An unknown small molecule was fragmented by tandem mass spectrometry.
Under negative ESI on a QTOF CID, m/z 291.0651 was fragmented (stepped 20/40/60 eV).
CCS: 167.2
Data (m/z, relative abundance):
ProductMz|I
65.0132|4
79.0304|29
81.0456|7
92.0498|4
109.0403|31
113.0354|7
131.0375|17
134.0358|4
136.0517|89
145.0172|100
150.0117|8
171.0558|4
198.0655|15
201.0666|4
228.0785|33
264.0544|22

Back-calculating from [M-H]-, 291.0651 + 1.0073 yields a neutral mass of 292.0724 Da.
10 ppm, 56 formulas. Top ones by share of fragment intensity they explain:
C12H13N4O3P -0.5 ppm, 100%
C13H13ClN4O2 -1.1 ppm, 100%
C11H9FN6O3 +1.2 ppm, 100%
C8H10F2N6O4 -2.7 ppm, 100%
Both C13H13ClN4O2 and C12H13N4O3P annotate the same product ions, yet the formula is C13H13ClN4O2 (-1.1 ppm, RDBE 9).
Breaking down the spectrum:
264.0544 C12H11ClN3O2-, loss of hydrogen cyanide (CHN)
228.0785 C12H10N3O2-, loss of CH2ClN
198.0655 C11H8N3O-, loss of C2H4ClNO
171.0558 C10H7N2O-, loss of C3H5ClN2O
Here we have 2-[(5-chloro-6-oxo-1-phenyl-1,6-dihydropyridazin-4-yl)amino]-N-methylacetamide, C13H13ClN4O2, whose SMILES is c1nn(-c2ccccc2)c(=O)c(Cl)c1NCC(=O)NC.
Isomeric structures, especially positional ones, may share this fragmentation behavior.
